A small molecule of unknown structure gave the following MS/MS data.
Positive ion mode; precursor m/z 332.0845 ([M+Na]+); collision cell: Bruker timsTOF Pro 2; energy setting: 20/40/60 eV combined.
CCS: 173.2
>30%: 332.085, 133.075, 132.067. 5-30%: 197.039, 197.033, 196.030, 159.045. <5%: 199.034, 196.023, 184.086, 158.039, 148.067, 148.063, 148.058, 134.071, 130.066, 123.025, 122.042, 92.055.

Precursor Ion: C14H16FN3NaO2S+
Formula: C14H16FN3O2S
Smiles: c1nc(S(=O)(=O)N2CCc3cccc(F)c32)cn1C(C)C
